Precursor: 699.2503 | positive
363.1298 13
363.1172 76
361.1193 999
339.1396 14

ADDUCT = [2M+Na]+
FORMULA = C16H22N2O4S
RDBE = 7
INSTRUMENT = Bruker timsTOF Pro 2
COLLISION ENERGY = 20 eV
CCS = 244.5
